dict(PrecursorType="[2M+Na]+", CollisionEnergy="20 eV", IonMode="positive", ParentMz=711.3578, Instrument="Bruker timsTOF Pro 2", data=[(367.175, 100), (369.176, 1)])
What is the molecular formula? C18H24N4O3
Can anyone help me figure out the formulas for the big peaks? 367.175 C18H24N4NaO3+
